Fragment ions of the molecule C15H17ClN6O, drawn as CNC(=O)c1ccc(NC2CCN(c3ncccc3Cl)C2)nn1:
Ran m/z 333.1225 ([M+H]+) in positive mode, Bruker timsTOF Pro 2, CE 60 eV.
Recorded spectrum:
- 76.0192 0.08 "C5H2N+"
- 93.0459 0.06
- 111.9958 1.00 "C5H3ClN+"
- 120.0562 0.30 "C6H6N3+"
- 129.0222 0.13 "C5H6ClN2+"
- 130.0064 0.06
- 131.0608 0.07 "C8H7N2+"
- 139.0070 0.08 "C6H4ClN2+"
- 141.0220 0.67 "C6H6ClN2+"
- 145.0763 0.09 "C9H9N2+"
- 146.0717 0.08 "C8H8N3+"
- 153.0221 0.14 "C7H6ClN2+"
- 164.0271 0.06 "C9H7ClN+"
- 165.0222 0.25 "C8H6ClN2+"
- 166.0300 0.38
- 181.0539 0.15 "C9H10ClN2+"
CCS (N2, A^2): 175.0
